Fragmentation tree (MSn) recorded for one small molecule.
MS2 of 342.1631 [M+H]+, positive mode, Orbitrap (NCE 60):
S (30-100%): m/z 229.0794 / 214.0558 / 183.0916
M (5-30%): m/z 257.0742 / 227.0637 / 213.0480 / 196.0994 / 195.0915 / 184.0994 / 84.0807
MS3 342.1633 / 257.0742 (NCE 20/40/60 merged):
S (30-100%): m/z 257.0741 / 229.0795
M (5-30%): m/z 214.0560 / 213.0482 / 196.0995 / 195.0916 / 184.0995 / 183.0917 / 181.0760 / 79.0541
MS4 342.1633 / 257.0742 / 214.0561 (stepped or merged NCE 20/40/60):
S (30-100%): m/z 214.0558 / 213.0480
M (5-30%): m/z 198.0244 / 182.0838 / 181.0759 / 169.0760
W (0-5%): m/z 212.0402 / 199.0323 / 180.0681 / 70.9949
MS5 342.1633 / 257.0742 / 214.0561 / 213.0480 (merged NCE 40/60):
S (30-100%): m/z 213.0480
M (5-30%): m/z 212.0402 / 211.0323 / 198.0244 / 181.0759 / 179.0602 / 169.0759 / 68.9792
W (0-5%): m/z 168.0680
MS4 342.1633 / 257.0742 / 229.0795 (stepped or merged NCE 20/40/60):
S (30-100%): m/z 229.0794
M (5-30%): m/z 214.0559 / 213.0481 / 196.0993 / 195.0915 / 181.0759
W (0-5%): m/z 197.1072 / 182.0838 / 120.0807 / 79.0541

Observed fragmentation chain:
C19H24N3OS+, minus C5H11N gives C14H13N2OS+, minus C2H3O gives C12H10N2S+, minus H gives C12H9N2S+
C19H24N3OS+, minus C5H11N gives C14H13N2OS+, minus CO gives C13H13N2S+
{"formula": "C19H23N3OS", "smiles": "Cc1ccc(-c2ccc(SCC(=O)N3CCCCC3)nn2)c(C)c1"}
